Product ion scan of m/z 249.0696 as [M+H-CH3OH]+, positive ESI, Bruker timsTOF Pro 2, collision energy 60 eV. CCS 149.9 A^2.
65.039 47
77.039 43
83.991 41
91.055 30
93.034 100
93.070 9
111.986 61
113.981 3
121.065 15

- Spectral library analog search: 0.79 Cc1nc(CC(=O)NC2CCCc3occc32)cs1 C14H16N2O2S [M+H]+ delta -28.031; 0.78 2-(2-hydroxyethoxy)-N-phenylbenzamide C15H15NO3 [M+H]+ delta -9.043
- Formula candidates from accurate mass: C13H16N2O3S (+1.3 ppm), C12H21ClO3S (-5.2 ppm), C10H15ClF2N4O (-6.1 ppm), C15H17ClO3 (+6.8 ppm); 34 CHNOPSFCl formulas within 10 ppm
- Which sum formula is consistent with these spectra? C13H16N2O3S
- Write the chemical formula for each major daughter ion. 111.986 C4H2NOS+; 93.034 C6H5O+; 65.039 C5H5+
- Which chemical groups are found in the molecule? ester, amide, methoxy, thiazole
- Translate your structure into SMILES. COC(=O)C1C2CCC(C2)C1NC(=O)c1cscn1
